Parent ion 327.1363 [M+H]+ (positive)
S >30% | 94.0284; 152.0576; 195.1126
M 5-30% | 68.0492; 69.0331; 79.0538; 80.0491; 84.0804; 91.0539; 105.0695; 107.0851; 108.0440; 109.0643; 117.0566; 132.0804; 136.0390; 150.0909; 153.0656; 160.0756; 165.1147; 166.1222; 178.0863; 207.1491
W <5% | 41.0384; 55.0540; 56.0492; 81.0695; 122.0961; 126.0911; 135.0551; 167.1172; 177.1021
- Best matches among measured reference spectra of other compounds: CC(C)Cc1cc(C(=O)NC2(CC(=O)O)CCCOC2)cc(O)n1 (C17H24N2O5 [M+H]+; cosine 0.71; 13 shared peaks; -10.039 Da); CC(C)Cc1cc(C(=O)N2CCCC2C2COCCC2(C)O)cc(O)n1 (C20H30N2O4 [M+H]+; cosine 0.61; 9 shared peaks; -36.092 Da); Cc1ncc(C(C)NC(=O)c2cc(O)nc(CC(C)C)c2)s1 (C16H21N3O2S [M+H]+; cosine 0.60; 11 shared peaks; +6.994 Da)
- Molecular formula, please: C15H22N2O4S
- How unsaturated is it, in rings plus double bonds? 6
- Functional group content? amide; sulfone; pyridine
- Which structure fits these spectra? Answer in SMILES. CC(C)Cc1cc(C(=O)NC2(C)CCS(=O)(=O)C2)cc(=O)[nH]1
- MS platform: Orbitrap ID-X
- Collision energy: NCE 60
